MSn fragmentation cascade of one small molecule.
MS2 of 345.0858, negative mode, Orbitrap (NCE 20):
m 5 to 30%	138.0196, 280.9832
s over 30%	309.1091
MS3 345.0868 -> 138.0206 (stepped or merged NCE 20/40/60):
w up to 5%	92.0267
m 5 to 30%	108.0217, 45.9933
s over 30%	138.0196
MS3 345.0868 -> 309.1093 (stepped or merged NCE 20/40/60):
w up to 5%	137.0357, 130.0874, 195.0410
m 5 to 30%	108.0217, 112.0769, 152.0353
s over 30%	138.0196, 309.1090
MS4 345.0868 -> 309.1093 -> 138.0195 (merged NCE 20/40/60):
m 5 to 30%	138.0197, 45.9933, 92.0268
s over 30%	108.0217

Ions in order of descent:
C14H18ClN2O6- -(C8H14ClNO3)-> C6H4NO3-
C14H18ClN2O6- -(ClH)-> C14H17N2O6- -(C8H13NO3)-> C6H4NO3-
adduct: [M+Cl]-
formula: C14H18N2O6
smiles: CC(C)(CCC(=O)O)NC(=O)COc1ccc([N+](=O)[O-])cc1
